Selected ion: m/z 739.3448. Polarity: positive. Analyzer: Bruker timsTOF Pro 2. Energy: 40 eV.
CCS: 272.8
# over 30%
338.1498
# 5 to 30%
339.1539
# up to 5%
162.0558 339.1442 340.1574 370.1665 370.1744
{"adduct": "[2M+H]+", "formula": "C20H23N3O4", "fragments": "338.1498 C19H20N3O3+; 162.0558 C9H8NO2+", "smiles": "CCc1[nH]c(C(=O)Nc2ccc(N3CCCC3=O)cc2)c(C)c1C(=O)OC"}
